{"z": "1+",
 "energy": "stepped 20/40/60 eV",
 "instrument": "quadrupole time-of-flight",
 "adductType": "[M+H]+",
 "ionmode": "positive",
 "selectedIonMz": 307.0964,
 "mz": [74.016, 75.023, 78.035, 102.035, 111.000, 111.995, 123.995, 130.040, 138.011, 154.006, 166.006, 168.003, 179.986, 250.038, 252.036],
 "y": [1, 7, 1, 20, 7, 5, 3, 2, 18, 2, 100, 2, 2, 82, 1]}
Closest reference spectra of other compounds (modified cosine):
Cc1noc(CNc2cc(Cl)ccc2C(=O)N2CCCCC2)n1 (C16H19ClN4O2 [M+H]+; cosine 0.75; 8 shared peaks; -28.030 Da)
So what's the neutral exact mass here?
306.0884
Deduce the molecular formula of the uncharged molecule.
C14H15ClN4O2
Main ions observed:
250.038 C11H9ClN3O2+; 166.006 C8H5ClNO+; 138.011 C7H5ClN+; 111.000 C6H4Cl+; 102.035 C7H4N+; 75.023 C6H3+
Molecular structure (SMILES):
Cc1noc(CNc2ccc(C(=O)NC3CC3)c(Cl)c2)n1
